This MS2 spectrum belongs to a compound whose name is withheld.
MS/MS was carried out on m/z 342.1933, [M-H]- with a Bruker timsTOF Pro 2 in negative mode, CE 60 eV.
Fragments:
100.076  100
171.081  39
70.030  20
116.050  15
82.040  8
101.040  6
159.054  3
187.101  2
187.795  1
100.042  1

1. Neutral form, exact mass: 343.2008
2. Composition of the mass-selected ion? C18H24N5O2-
3. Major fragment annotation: 116.050 C8H6N-, 100.076 C5H10NO-, 70.030 C3H4NO-
4. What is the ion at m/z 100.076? C5H10NO-
5. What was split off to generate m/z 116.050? C10H18N4O2
6. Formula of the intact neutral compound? C18H25N5O2
7. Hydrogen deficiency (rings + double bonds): 9
8. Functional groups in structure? amide; benzene ring
9. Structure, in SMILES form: Cc1nc(C(NC(=O)CCNC(=O)C(C)(C)C)c2ccccc2)n[nH]1
